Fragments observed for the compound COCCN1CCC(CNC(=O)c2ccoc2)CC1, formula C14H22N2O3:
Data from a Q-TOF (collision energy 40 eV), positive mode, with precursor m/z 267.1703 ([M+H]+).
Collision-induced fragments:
DOMINANT [> 30 %]: 156.1389, 95.0130
INTERMEDIATE [5–30 %]: 124.1127, 98.0967
MINOR [≤ 5 %]: 235.1450, 192.1025, 154.1236, 81.0698
